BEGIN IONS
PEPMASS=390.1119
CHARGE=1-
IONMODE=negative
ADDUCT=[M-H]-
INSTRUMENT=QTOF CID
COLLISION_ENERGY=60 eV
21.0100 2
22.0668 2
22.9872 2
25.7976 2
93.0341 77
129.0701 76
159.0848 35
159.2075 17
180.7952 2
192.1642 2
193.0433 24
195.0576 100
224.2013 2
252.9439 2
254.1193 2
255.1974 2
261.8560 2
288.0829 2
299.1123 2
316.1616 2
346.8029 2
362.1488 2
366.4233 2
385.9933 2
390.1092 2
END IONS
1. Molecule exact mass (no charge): 391.1187
2. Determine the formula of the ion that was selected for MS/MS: C20H21ClNO5-
3. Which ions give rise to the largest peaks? 195.0576 C11H12ClO-, 193.0433 C11H10ClO-, 129.0701 C10H9-, 93.0341 C6H5O-
4. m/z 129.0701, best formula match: C10H9-
5. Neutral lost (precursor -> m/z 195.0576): C9H9NO4
6. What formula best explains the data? C20H22ClNO5
7. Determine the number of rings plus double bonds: 10
8. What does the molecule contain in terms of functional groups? carboxylic acid, amide, benzene ring, furan, aryl chloride
9. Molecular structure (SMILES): Cc1oc(CN(C)C(=O)C2(c3ccc(Cl)cc3)CCOCC2)cc1C(=O)O
